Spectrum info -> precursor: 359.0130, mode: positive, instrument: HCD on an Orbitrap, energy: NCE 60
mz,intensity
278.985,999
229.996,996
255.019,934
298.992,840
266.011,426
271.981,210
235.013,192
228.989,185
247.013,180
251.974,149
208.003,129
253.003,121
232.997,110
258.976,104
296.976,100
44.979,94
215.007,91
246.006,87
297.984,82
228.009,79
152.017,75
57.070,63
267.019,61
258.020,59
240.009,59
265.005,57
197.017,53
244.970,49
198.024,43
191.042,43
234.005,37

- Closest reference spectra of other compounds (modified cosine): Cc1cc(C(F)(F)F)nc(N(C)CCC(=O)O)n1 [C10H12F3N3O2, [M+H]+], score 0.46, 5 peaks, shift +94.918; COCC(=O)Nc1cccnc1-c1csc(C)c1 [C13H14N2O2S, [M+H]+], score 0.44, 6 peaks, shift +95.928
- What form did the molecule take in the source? [M+H]+
- Which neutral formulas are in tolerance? C14H9F3N2O2S2 (-0.1 ppm), C10H5F6N4O2P (+0.8 ppm), C12H11F4O4PS (+1.5 ppm), C11H10F3O8P (-2.3 ppm), C14H7ClN6O2S (+4.9 ppm); 83 CHNOPSFCl formulas within 5 ppm
- What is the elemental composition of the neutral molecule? C14H9F3N2O2S2
- Fragment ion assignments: 298.992 C12H6F3N2S2+, 278.985 C12H5F2N2S2+, 229.996 C11H6N2S2+
- Top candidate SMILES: C(Sc1nc(C(F)(F)F)cc(C(=O)OC)c1C#N)c1cccs1
